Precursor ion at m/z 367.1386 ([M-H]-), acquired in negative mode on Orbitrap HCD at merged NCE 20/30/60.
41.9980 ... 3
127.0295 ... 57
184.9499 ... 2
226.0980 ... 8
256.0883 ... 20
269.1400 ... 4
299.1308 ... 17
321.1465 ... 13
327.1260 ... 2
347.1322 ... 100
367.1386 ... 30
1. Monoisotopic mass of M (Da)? 368.1460
2. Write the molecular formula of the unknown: C17H19F3N4O2
3. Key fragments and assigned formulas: 347.1322 C17H17F2N4O2-; 299.1308 C16H16FN4O-; 127.0295 C8H3N2-
4. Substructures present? amide, tertiary amine, benzene ring, imidazole, trifluoromethyl
5. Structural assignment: CN1CC=C(CNC(=O)c2ccc3c(c2)[nH]c(=O)n3CC(F)(F)F)CC1
